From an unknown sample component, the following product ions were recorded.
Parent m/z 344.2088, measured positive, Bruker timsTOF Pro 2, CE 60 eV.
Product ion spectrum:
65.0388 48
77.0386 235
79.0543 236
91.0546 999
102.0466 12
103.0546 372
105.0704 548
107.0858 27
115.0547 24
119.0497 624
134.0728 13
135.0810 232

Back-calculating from [M+H]+, 344.2088 - 1.0073 yields a neutral mass of 343.2015 Da.
29 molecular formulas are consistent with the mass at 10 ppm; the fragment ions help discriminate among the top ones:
C15H26FN5O3 -1.3 ppm, 99%
C18H25N5O2 +2.0 ppm, 100%
C16H30N3O3P -2.8 ppm, 99%
C15H29N5O2S -7.8 ppm, 99%
Parsimony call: C18H25N5O2 (+2.0 ppm, RDBE 9) beats C15H26FN5O3, which covers the fragments equally but needs more heteroatom kinds.
The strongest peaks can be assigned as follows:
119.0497 C8H7O+, loss of C10H19N5O
105.0704 C8H9+, loss of C10H17N5O2
103.0546 C8H7+, loss of C10H19N5O2
91.0546 C7H7+, loss of C11H19N5O2; benzyl/tropylium
79.0543 C6H7+, loss of C12H19N5O2
Substructures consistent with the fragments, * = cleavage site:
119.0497 *c1ccc(COC)cc1
105.0704 *Cc1ccc(C*)cc1
103.0546 *Cc1ccc(C*)cc1
79.0543 *c1ccc(*)cc1
Which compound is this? 8-(1-{[4-(methoxymethyl)phenyl]methyl}-1H-1,2,3,4-tetrazol-5-yl)-6-methyl-5-oxa-8-azaspiro[3.5]nonane, C18H25N5O2, SMILES COCc1ccc(Cn2nnnc2N2CC(C)OC3(CCC3)C2)cc1.
